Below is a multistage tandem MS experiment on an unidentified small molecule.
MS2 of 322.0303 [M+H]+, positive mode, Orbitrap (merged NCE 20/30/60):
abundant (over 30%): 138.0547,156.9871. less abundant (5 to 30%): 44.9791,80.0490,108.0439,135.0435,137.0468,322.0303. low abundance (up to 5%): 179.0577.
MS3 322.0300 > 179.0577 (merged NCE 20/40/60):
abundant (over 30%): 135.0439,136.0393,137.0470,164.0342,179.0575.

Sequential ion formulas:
C15H13ClNO3S+ -(C6H4ClS)-> C9H9NO3+
Q: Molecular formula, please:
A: C15H12ClNO3S
Q: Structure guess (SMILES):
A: O=C(CSc1ccc(Cl)cc1)Nc1ccc2c(c1)OCO2
